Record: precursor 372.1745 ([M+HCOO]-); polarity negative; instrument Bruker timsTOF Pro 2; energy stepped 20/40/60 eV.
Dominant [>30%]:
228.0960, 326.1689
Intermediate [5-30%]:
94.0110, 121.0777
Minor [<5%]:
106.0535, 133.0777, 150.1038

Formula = C16H23F2N3O2
Smiles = O=C(N1CCC(c2ccn[nH]2)CC1)C(F)(F)C1(O)CCCCC1
